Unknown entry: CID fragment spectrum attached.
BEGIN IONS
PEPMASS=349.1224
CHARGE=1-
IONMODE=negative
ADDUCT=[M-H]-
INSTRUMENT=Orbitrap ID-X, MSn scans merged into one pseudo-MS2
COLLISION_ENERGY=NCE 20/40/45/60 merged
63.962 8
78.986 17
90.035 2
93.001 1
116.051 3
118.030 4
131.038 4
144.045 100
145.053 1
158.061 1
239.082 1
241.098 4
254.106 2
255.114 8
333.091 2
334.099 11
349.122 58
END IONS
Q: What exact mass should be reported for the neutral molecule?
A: 350.1300
Q: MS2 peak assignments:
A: 334.099 C16H18N2O4S-; 144.045 C9H6NO-; 78.986 CH3O2S-
Q: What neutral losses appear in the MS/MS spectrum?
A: CH3 (a methyl radical) to 334.099
Q: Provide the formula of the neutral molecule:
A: C17H22N2O4S
Q: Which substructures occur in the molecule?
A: amide, sulfone, methoxy, benzene ring, indole, pyrrolidine
Q: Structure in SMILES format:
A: c1c(OC)ccc2[nH]cc(CC(=O)N3CCC(CS(C)(=O)=O)C3)c12
